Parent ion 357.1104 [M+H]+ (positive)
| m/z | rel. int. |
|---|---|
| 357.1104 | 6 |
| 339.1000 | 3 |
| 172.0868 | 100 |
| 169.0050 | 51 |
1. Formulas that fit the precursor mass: C13H17ClF4N4O (+1.2 ppm), C10H14FN10O2P (+2.4 ppm), C18H17ClN4O2 (-2.5 ppm), C12H22Cl2N4O4 (+3.7 ppm); 55 CHNOPSFCl formulas within 5 ppm
2. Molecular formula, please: C18H17ClN4O2
3. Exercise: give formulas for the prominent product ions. 339.1000 C18H16ClN4O+, 172.0868 C10H10N3+, 169.0050 C8H6ClO2+
4. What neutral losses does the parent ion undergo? H2O (water) to 339.1000
5. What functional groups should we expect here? amide, methoxy, benzene ring, aryl chloride
6. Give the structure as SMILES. COc1cc(Cl)cc(C(=O)NCCc2nc(-c3ccccc3)n[nH]2)c1
7. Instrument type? Orbitrap ID-X
8. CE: NCE 30%
